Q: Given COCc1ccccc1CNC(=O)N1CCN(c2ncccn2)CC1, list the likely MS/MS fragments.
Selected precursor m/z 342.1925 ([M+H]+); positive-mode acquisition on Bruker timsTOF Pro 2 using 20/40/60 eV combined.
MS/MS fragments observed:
medium, 5-30%: 79.029 [C4H3N2+] / 80.050 [C5H6N+] / 91.054 [C7H7+] / 95.061 [C5H7N2+] / 118.065 [C8H8N+] / 133.064 [C9H9O+] / 163.099 [C8H11N4+]
large, >30%: 105.070 [C8H9+] / 122.072 [C6H8N3+] / 146.061 [C9H8NO+] / 148.088 [C8H10N3+] / 149.083 [C7H9N4+] / 165.114 [C8H13N4+] / 191.094 [C9H11N4O+] / 310.167 [C17H20N5O+]
CCS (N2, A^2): 182.5
